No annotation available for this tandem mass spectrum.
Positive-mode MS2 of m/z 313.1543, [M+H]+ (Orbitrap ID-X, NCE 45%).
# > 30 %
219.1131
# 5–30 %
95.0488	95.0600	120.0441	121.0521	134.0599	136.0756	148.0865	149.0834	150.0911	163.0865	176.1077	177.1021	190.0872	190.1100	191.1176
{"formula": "C18H20N2O3", "smiles": "Cc1ccc(NC(=O)c2cccnc2OC2CCOC2)cc1C"}
